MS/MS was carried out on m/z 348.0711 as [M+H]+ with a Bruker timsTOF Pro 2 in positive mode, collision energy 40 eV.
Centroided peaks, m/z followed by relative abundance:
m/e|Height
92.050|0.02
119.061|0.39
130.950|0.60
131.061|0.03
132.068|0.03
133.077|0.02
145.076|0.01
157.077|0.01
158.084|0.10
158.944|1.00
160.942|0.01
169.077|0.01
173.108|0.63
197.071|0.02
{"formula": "C16H18BrN3O", "groups": "secondary amine; benzene ring; furan; imidazole; aryl bromide", "smiles": "CC(C)C(NCc1ccc(Br)o1)c1nc2ccccc2[nH]1"}
